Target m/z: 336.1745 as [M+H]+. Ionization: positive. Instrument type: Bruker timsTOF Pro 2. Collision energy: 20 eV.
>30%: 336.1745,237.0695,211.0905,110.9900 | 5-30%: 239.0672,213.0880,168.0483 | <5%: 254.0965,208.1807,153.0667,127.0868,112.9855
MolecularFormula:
C17H25N3O2S
Compound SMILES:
CCCC1CC1NC(=O)N1CCCN(C(=O)c2cccs2)CC1
